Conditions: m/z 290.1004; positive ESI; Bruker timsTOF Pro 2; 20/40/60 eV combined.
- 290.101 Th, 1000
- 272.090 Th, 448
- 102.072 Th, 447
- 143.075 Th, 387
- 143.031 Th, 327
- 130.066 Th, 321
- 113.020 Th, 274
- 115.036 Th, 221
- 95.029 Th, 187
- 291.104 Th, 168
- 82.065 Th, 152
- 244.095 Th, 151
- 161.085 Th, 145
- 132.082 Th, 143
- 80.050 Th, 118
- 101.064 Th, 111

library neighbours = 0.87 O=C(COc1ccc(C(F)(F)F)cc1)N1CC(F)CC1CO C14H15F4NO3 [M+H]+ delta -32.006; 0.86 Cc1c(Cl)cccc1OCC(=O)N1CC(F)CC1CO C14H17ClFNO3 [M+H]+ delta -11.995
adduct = [M+H]+
neutral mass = 289.0926
candidate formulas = C8H20FN3O3S2 (+0.4 ppm), C13H14F3NO3 (+1.9 ppm), C19H15NS (+2.1 ppm), C11H11N7O3 (+2.7 ppm), C10H18F3NO3S (-9.8 ppm); 39 CHNOPSFCl formulas within 10 ppm
formula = C13H14F3NO3
fragments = 272.090 C13H13F3NO2+, 143.075 C7H10FNO+, 143.031 C7H5F2O+, 130.066 C6H9FNO+, 102.072 C5H9FN+
neutral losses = H2O (water) to 272.090
groups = amide, alcohol, benzene ring, pyrrolidine, aryl fluoride
name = 2-(2,4-difluorophenoxy)-1-[(2S,4S)-4-fluoro-2-(hydroxymethyl)pyrrolidin-1-yl]ethan-1-one
smiles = O=C(COc1ccc(F)cc1F)N1CC(F)CC1CO
